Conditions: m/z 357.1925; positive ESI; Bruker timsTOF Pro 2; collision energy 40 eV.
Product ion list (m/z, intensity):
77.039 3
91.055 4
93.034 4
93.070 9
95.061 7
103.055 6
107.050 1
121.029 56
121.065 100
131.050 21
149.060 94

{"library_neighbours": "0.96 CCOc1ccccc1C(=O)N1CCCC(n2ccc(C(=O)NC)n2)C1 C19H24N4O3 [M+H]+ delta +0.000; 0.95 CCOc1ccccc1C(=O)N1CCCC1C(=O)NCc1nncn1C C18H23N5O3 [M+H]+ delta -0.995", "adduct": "[M+H]+", "candidate_formulas": "C19H24N4O3 (+1.1 ppm), C15H28F3N2O2P (+3.3 ppm), C18H29ClN2O3 (-4.1 ppm), C19H29FO3S (+8.6 ppm); 52 CHNOPSFCl formulas within 10 ppm", "formula": "C19H24N4O3", "fragments": "149.060 C9H9O2+, 131.050 C9H7O+, 121.065 C8H9O+, 121.029 C7H5O2+, 103.055 C8H7+, 95.061 C5H7N2+, 93.070 C7H9+, 93.034 C6H5O+", "smiles": "CCOc1ccccc1C(=O)N1CCCC1C(=O)NCc1ccnn1C"}
